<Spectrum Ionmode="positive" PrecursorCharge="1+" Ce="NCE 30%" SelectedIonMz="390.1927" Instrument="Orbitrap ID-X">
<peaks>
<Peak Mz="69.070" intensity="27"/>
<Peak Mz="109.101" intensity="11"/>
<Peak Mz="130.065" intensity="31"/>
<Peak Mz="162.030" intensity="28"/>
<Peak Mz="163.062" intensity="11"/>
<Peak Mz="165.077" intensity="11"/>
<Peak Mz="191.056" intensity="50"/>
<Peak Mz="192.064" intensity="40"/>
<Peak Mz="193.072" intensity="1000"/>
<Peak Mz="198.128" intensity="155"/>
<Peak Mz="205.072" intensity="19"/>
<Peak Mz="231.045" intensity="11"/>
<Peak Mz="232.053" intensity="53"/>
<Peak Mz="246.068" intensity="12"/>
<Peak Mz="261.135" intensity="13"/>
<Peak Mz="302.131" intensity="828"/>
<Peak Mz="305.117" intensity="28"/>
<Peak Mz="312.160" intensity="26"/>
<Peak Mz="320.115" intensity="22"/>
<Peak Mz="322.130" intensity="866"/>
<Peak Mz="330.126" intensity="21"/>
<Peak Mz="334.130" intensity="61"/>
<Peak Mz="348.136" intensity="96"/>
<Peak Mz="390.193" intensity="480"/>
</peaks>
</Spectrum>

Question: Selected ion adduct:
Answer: [M+H]+
Question: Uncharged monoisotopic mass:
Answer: 389.1852
Question: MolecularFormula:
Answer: C22H23N5O2
Question: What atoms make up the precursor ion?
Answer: C22H24N5O2+
Question: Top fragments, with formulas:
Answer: 322.130 C17H16N5O2+; 198.128 C14H16N+; 193.072 C8H9N4O2+; 192.064 C8H8N4O2+; 191.056 C8H7N4O2+
